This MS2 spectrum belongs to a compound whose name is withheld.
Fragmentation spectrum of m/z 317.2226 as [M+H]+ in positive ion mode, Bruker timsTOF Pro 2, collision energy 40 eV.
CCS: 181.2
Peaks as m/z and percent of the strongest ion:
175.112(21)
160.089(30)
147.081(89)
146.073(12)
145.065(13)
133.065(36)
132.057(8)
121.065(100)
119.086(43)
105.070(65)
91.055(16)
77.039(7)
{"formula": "C19H28N2O2", "smiles": "CC(=O)N1CCC(NCc2ccc(C)cc2OCC2CC2)CC1", "name": "1-[4-({[2-(cyclopropylmethoxy)-4-methylphenyl]methyl}amino)piperidin-1-yl]ethan-1-one"}
